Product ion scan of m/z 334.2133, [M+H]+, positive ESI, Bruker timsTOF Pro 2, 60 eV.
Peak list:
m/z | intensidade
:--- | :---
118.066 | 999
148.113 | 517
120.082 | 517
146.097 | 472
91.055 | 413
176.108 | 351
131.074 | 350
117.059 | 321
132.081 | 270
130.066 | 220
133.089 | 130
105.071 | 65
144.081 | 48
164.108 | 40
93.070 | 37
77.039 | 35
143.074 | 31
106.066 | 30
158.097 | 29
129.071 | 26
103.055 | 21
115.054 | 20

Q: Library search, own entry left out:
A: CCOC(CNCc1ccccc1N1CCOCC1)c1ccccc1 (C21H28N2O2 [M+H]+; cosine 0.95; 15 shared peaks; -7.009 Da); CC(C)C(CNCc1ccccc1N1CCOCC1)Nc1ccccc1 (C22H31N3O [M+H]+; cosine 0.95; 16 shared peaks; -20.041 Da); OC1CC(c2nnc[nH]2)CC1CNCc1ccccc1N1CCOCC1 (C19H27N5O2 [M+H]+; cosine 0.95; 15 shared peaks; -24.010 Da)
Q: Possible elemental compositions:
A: C18H27N3O3 (+2.3 ppm), C12H28N7O2P (+5.4 ppm), C13H27F4N3O2 (+6.3 ppm), C11H24FN9O2 (+7.0 ppm), C18H30ClF2N (+7.6 ppm); 18 CHNOPSFCl formulas within 10 ppm
Q: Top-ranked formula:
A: C18H27N3O3
Q: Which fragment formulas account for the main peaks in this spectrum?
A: 148.113 C10H14N+; 146.097 C10H12N+; 120.082 C8H10N+; 118.066 C8H8N+; 91.055 C7H7+
Q: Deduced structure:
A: CCOC1CC(NC(=O)NCc2ccccc2N2CCOCC2)C1
